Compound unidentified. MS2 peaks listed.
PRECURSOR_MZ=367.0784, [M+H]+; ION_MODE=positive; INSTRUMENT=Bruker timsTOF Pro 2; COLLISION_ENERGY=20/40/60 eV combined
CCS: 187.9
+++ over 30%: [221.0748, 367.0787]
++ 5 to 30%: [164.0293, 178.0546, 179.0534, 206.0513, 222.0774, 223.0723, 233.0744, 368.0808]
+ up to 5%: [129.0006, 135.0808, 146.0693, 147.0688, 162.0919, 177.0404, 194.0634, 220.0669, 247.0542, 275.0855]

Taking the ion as [M+H]+, the neutral mass is 367.0784 - 1.0073 = 366.0711 Da.
Accurate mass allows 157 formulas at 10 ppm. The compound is C16H18N2O4S2 (+0.9 ppm, 9 rings plus double bonds).
Breaking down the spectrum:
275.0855 C14H15N2O2S+, loss of C2H4O2S
233.0744 C12H13N2OS+, loss of C4H6O3S
221.0748 C11H13N2OS+, loss of C5H6O3S
206.0513 C10H10N2OS+, loss of C6H9O3S
129.0006 C5H5O2S+, loss of C11H14N2O2S
Substructures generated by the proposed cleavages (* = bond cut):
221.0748 *Nc1nc(-c2ccc(OC)cc2)c(C)s1
Conclusion: N-[4-(4-methoxyphenyl)-5-methyl-1,3-thiazol-2-yl]-1,1-dioxo-1lambda6-thiolane-3-carboxamide, C16H18N2O4S2, COc1ccc(-c2nc(NC(=O)C3CCS(=O)(=O)C3)sc2C)cc1.
